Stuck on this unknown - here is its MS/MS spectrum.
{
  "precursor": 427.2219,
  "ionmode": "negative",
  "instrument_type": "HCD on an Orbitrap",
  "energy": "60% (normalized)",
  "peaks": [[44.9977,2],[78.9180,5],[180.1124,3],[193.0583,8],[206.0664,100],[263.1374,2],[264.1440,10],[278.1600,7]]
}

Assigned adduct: [M+Cl]-. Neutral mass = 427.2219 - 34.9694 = 392.2525 Da.
5 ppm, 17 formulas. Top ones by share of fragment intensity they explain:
C24H34F2O2 -0.5 ppm, 93%
C17H34F2N6S -2.2 ppm, 95%
C19H32N6O3 -2.8 ppm, 97%
C17H31F3N6O +3.5 ppm, 95%
Most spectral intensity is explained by C19H32N6O3; it sits at -2.8 ppm with RDBE 7.
Sub-formulas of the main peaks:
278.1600 C13H20N5O2-, loss of C6H12ClNO
264.1440 C12H18N5O2-, loss of C7H14ClNO
206.0664 C8H8N5O2-, loss of C11H24ClNO
Substructure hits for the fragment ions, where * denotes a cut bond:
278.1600 *Cn1c(NCCC(C)C)nc2c1c(=O)n(C)c(=O)n2C
264.1440 *n1c(NCCC(C)C)nc2c1c(=O)n(C)c(=O)n2C
Best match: CC(C)CCNC(=O)Cn1c(NCCC(C)C)nc2c1c(=O)n(C)c(=O)n2C [C19H32N6O3]
